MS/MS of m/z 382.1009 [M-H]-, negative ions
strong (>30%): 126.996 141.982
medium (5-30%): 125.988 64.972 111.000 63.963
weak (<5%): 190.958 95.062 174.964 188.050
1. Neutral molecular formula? C17H22ClN3O3S
2. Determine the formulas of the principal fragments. 190.958 C6H4ClO3S-; 126.996 C6H4ClO-; 111.000 C6H4Cl-; 64.972 HO2S-; 63.963 O2S-
3. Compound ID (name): 5-chloro-2-(cyclobutylmethoxy)-N-[(1,3-dimethyl-1H-pyrazol-5-yl)methyl]benzene-1-sulfonamide
4. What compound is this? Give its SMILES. Cc1cc(CNS(=O)(=O)c2cc(Cl)ccc2OCC2CCC2)n(C)n1
5. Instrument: Bruker timsTOF Pro 2
6. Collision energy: 60 eV
7. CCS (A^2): 186.9
